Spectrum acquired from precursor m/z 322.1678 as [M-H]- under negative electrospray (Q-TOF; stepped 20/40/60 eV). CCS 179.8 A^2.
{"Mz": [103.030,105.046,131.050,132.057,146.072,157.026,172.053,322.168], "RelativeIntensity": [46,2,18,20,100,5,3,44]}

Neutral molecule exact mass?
323.1746
Molecular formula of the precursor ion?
C18H20N5O-
Major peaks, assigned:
172.053 C9H6N3O-; 146.072 C8H8N3-; 132.057 C7H6N3-; 131.050 C9H7O-; 103.030 C6H3N2-
m/z 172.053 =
C9H6N3O-
Q: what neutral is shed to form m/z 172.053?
C9H14N2
Which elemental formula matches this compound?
C18H21N5O
Total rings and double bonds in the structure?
11
What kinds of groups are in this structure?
amide; aniline nitrogen; nitrile; benzene ring; pyridine
2D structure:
CN(C)c1cccc(CNC(=O)CN(C)c2ccc(C#N)cn2)c1
